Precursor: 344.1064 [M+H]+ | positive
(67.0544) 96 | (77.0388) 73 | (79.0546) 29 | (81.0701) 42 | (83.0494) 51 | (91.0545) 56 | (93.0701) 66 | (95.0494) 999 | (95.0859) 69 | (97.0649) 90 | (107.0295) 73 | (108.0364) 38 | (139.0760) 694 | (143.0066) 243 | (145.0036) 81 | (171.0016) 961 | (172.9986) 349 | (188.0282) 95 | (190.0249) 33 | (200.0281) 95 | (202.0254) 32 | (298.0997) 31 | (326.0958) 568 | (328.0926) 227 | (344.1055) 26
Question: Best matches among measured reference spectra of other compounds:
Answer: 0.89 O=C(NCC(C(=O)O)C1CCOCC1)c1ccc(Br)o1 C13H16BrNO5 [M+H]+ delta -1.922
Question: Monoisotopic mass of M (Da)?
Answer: 343.0987
Question: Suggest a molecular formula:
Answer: C16H19ClFNO4
Question: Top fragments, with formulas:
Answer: 326.0958 C16H18ClFNO3+; 171.0016 C8H5ClFO+; 95.0494 C6H7O+
Question: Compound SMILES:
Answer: Cc1ccc(C(=O)NCC(C(=O)O)C2CCOCC2)c(F)c1Cl
Question: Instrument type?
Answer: Bruker timsTOF Pro 2
Question: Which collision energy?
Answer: stepped 20/40/60 eV
Question: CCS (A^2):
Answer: 177.8
